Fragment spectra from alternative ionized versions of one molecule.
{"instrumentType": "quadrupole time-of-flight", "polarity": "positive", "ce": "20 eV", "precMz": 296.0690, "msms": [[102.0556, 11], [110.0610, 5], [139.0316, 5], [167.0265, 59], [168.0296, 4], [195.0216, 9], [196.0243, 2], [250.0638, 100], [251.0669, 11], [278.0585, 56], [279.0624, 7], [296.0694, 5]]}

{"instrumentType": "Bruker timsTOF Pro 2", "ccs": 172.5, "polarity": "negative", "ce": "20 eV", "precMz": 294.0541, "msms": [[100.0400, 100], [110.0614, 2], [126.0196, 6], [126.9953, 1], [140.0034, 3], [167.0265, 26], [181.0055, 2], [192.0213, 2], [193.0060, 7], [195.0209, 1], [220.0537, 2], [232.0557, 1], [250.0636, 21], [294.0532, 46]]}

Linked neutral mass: 295.0617 from 296.0690 as [M+H]+, 295.0614 from 294.0541 as [M-H]-
1. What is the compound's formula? C14H14ClNO4
2. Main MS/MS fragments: from the [M+H]+ precursor, 278.0585 C14H13ClNO3+; 250.0638 C13H13ClNO2+; 195.0216 C10H8ClO2+; 167.0265 C9H8ClO+; 102.0556 C4H8NO2+
3. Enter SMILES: O1CC(C(=O)NC2(C(=O)O)CC2)Cc2cc(Cl)ccc21
4. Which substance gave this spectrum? 1-(6-chloro-3,4-dihydro-2H-1-benzopyran-3-amido)cyclopropane-1-carboxylic acid
